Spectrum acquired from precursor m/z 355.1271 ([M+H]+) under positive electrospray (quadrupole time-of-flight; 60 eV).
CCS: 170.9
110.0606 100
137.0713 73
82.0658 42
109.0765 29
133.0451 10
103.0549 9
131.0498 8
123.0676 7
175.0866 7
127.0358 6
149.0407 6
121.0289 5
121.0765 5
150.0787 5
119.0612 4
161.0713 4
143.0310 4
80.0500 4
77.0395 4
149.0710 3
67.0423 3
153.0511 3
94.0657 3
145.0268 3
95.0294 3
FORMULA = C17H17F3N2O3
SMILES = O=c1c2c(ncn1CC(O)COc1ccccc1C(F)(F)F)CCC2
